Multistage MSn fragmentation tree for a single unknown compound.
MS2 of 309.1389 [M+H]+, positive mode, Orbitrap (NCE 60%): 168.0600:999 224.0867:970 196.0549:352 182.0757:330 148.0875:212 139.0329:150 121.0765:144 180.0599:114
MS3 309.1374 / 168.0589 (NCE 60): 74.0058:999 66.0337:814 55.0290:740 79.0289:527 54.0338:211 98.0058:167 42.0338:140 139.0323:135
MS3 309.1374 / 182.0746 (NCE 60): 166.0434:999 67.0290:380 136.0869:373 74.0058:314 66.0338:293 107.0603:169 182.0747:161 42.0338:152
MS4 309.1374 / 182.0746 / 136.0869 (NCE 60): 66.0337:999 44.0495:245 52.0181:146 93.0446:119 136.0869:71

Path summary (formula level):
C14H21N4O2S+, minus C7H11NO2 gives C7H10N3S+
C14H21N4O2S+, minus C6H9NO2 gives C8H12N3S+, minus CH2S gives C7H10N3+
FORMULA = C14H20N4O2S
SMILES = Cc1cc(N2CCOC(C(=O)NC3CC3)C2)nc(SC)n1
